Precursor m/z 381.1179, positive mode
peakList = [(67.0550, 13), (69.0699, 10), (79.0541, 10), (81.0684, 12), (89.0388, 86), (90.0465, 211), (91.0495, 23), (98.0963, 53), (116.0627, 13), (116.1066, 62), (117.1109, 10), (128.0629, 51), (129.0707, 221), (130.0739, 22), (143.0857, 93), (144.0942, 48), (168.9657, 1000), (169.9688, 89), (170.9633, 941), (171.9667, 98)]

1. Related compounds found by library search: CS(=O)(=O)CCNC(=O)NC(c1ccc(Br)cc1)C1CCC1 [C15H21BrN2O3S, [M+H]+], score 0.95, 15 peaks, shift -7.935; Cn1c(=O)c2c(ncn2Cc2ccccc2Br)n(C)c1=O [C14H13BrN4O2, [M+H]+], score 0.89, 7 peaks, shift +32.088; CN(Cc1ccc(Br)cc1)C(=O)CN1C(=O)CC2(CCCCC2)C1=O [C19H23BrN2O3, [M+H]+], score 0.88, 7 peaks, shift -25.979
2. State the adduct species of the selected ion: [M+H]+
3. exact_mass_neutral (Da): 380.1099
4. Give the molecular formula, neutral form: C18H25BrN2O2
5. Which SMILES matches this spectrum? O=C(NC(c1ccc(Br)cc1)C1CCC1)N1CCC(CO)CC1
6. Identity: N-[(4-bromophenyl)(cyclobutyl)methyl]-4-(hydroxymethyl)piperidine-1-carboxamide
7. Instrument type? Bruker timsTOF Pro 2
8. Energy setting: 60 eV
9. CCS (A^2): 187.7
